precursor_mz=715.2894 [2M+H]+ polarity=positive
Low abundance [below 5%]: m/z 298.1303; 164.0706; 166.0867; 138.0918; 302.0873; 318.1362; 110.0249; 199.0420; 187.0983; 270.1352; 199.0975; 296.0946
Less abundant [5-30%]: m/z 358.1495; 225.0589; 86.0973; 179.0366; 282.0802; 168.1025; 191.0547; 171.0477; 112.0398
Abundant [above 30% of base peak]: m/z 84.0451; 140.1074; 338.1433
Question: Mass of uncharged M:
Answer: 357.1413
Question: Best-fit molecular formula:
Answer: C15H18F3N5O2
Question: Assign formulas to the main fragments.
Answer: 140.1074 C8H14NO+; 86.0973 C5H12N+; 84.0451 C4H6NO+
Question: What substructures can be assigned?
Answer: lactam, pyrazole, trifluoromethyl
Question: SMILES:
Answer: CC(C)CN1CC(c2nc(-c3cn(C)nc3C(F)(F)F)no2)CC1=O
Question: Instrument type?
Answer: Bruker timsTOF Pro 2
Question: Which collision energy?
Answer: 60 eV
Question: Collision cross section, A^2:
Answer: 246.3
